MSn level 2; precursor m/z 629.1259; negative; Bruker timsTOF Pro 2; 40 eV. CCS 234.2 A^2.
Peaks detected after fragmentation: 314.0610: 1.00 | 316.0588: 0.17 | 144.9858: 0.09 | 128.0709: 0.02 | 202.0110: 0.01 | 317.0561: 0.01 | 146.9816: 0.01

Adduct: [2M-H]-
Neutral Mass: 315.0674
Formula: C14H15ClFNO4
Fragments: 144.9858 C6H3ClFO-
Smiles: C1CN(C(=O)COc2ccc(F)cc2Cl)CC1(C)C(=O)O
